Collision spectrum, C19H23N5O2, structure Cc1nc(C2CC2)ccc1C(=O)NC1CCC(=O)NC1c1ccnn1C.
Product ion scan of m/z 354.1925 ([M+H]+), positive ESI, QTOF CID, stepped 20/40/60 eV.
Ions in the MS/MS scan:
strong (>30%): 160.0763 354.1930 132.0812 117.0577
medium (5-30%): 178.0973 105.0700 131.0733 115.0547
Ion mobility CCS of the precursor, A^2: 192.6
